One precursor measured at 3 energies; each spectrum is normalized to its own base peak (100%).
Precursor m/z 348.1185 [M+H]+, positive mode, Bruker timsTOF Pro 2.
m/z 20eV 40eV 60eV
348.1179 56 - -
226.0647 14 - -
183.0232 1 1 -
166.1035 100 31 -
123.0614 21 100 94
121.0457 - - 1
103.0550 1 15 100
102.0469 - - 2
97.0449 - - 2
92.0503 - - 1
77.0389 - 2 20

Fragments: 226.0647 C9H12N3O2S+, 166.1035 C10H13FN+, 123.0614 C8H8F+, 77.0389 C6H5+
Formula: C17H18FN3O2S
Smiles: CN(CCc1ccc(F)cc1)CC1=Nc2ccccc2S(=O)(=O)N1
